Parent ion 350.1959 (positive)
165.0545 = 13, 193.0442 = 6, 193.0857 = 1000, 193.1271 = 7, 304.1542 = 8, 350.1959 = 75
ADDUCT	[M+H]+
CANDIDATE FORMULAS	C17H29F2NO2S (-0.2 ppm), C19H27NO5 (-0.9 ppm), C13H28N5O4P (+2.1 ppm), C12H24FN7O4 (+3.6 ppm), C20H23N5O (-4.7 ppm); 15 CHNOPSFCl formulas within 5 ppm
FORMULA	C19H27NO5
RDBE	7
SMILES	CCOC(=O)C1CCCN(C(=O)c2ccc(OCC)c(OCC)c2)C1
INSTRUMENT	Orbitrap ID-X
COLLISION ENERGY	NCE 20
